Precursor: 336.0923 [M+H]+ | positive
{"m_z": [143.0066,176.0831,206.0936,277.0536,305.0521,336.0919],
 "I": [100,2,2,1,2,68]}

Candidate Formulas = C14H14FN5O2S (-0.6 ppm), C8H13F4N5O5 (-0.8 ppm), C11H12F3N5O4 (+2.6 ppm), C16H15ClFN3O2 (+4.0 ppm), C11H20F3NO3S2 (+4.0 ppm); 77 CHNOPSFCl formulas within 10 ppm
Formula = C16H15ClFN3O2
Fragments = 143.0066 C7H5ClF+
Smiles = CN(Cc1c(F)cccc1Cl)C(=O)c1cc(=O)[nH]c(C2CC2)n1
Instrument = Bruker timsTOF Pro 2
Collision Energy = 20 eV
Ccs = 175.5
